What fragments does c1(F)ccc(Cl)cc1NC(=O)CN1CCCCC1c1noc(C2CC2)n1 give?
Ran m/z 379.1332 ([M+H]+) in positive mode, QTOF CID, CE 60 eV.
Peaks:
68.0496 | 74 C4H6N+; 79.0543 | 26 C6H7+; 80.0494 | 43 C5H6N+; 81.0571 | 51; 82.0645 | 22 C5H8N+; 83.0725 | 21 C5H9N+; 94.0653 | 57 C6H8N+; 96.0811 | 999 C6H10N+; 158.0173 | 79 C7H6ClFN+
CCS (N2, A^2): 188.2
